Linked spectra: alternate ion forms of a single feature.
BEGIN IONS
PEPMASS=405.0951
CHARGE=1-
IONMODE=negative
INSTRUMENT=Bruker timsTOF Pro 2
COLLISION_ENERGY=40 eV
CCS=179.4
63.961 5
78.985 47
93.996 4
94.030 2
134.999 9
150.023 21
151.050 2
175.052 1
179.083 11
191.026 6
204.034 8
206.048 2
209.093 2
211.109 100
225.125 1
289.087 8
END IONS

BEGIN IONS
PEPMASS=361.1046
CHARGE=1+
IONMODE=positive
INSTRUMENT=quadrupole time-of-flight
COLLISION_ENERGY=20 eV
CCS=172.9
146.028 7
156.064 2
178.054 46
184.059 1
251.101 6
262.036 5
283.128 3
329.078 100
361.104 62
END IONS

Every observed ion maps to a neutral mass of 360.0969 from 405.0951 as [M+HCOO]-, 360.0973 from 361.1046 as [M+H]+.
Q: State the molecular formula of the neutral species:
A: C12H19F3N2O5S
Q: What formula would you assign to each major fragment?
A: from the [M+H]+ precursor, 329.078 C11H16F3N2O4S+, 251.101 C10H14F3N2O2+, 178.054 C6H12NO3S+
Q: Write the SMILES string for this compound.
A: COC1CC(C(=O)N2CCC(O)(C(F)(F)F)C2)N(S(C)(=O)=O)C1
Q: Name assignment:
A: 1-[(2R,4S)-1-methanesulfonyl-4-methoxypyrrolidine-2-carbonyl]-3-(trifluoromethyl)pyrrolidin-3-ol
